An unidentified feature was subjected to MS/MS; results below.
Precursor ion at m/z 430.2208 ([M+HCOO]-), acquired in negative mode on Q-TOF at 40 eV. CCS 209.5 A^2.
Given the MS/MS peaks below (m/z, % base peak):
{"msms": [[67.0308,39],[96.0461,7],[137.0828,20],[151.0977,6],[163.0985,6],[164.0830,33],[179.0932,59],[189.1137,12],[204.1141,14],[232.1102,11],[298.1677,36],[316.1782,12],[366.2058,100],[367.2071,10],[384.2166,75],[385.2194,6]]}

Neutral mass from [M+HCOO]-: 430.2208 - 44.9982 = 385.2226 Da.
A 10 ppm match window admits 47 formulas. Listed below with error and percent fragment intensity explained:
C19H27N7O2 -0.1 ppm, 100%
C18H31N3O6 +3.4 ppm, 97%
C20H36NO2PS +5.6 ppm, 100%
C19H32FN3O2S +6.9 ppm, 100%
C17H34F2NO4P +8.4 ppm, 100%
Coverage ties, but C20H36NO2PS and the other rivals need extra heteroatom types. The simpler C19H27N7O2 is right (-0.1 ppm; RDBE 10).
Observed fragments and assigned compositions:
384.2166 C19H26N7O2-, loss of formic acid from the adduct (CH2O2)
366.2058 C19H24N7O-, loss of CH4O3
298.1677 C16H20N5O-, loss of C4H8N2O3
179.0932 C8H11N4O-, loss of C12H17N3O3
164.0830 C8H10N3O-, loss of C12H18N4O3
137.0828 C6H9N4-, loss of C14H19N3O4
67.0308 C3H3N2-, loss of C17H25N5O4
Rough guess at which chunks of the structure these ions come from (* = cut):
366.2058 *C1CC(CNC(=O)C2CC(n3ccnc3)C2)N(c2cc(N(C)C)ncn2)C1
298.1677 *C1CC(C(=O)NCC2CC(*)CN2c2cc(N(C)C)ncn2)C1
179.0932 *C(O)CN(*)c1cc(N(C)C)ncn1
164.0830 *NC(=O)C1CC(n2ccnc2)C1
Formula C19H27N7O2 - structure CN(C)c1cc(N2CC(O)CC2CNC(=O)C2CC(n3ccnc3)C2)ncn1.
Mirror-image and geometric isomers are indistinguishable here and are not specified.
